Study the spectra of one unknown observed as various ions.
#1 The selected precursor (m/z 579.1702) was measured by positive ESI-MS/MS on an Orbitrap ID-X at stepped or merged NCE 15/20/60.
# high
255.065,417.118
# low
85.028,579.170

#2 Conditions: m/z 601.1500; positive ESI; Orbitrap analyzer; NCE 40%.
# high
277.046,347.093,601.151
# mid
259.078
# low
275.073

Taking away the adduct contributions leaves 578.1629 from 579.1702 as [M+H]+, 578.1608 from 601.1500 as [M+Na]+.
- Elemental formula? C27H30O14
- Peak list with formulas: from the [M+H]+ precursor, 417.118 C21H21O9+, 255.065 C15H11O4+
- Molecule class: Phenylpropanoids and polyketides / Flavonoids
- NPClassifier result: Shikimates and Phenylpropanoids / Flavonoids / Flavones
- Give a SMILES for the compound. O=c1cc(-c2ccccc2)oc2cc(OC3OC(COC4OC(CO)C(O)C(O)C4O)C(O)C(O)C3O)cc(O)c12
- Compound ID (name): Chrysin 7-O-beta-gentiobioside
